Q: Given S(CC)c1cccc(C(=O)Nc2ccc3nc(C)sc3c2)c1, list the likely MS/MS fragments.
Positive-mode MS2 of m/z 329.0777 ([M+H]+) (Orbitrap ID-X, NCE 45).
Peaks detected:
m/z                  RelativeIntensity    annotation
==============================================================
110.0596             80
111.0260             26                   C6H7S+
135.9973             345                  C7H4OS+
137.0051             1000                 C7H5OS+
155.0519             72
163.0320             59                   C8H7N2S+
165.0365             354                  C9H9OS+
166.0316             178                  C8H8NOS+
191.0273             60                   C9H7N2OS+
300.0384             428                  C15H12N2OS2+
301.0466             85                   C15H13N2OS2+
329.0775             291                  C17H17N2OS2+
